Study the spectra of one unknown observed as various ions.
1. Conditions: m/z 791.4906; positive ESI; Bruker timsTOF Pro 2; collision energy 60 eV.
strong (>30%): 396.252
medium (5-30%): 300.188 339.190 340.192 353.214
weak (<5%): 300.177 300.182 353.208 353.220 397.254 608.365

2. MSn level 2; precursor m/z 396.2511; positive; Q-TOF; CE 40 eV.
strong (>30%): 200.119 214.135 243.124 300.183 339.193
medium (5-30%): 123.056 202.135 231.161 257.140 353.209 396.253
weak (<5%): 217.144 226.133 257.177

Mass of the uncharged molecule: 395.2417 from 791.4906 as [2M+H]+; 395.2438 from 396.2511 as [M+H]+.
- MolecularFormula: C21H29N7O
- Write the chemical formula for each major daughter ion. from the [M+H]+ precursor, 339.193 C18H23N6O+, 300.183 C16H22N5O+, 243.124 C13H15N4O+, 214.135 C13H16N3+, 200.119 C12H14N3+
- What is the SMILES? CN1CC(c2ccnc(N3CCCC3)n2)C2(C1)CN(C(=O)Cc1cncn1C)C2
